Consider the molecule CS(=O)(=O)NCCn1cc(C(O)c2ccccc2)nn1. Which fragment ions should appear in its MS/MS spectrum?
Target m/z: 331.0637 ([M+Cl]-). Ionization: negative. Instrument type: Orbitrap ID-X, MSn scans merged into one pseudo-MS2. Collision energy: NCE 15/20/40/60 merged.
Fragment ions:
m/z,Height,annotation
40.0191,11,C2H2N-
68.0252,55,C2H2N3-
76.9701,2,CHO2S-
174.0671,100,C9H8N3O-
295.0869,49,C12H15N4O3S-
